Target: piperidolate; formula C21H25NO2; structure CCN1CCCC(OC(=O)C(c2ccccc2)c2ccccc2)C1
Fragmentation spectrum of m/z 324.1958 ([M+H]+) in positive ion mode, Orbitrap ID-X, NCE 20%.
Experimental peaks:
**strong (>30%)** 324.195	112.112
**medium (5-30%)** 167.085	130.122
